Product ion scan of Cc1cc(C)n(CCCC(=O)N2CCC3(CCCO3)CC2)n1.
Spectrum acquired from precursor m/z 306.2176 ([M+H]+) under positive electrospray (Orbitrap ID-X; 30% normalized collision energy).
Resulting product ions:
intense, above 30% of base peak: 165.102 210.149
moderate, 5-30%: 126.091
faint, below 5%: 306.218
